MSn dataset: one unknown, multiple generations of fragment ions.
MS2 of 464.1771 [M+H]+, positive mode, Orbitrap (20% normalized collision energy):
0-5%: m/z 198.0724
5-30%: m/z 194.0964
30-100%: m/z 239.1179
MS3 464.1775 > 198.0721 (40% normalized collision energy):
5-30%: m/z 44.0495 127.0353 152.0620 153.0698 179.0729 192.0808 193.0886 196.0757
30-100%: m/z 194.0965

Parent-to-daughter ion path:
C26H24F2N3O3+ -(C16H14N2O2)-> C10H10F2NO+
Formula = C26H23F2N3O3
Smiles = CC(NC(=O)Cc1cc(F)cc(F)c1)C(=O)NC1C(=O)N(C)c2ccccc2-c2ccccc21
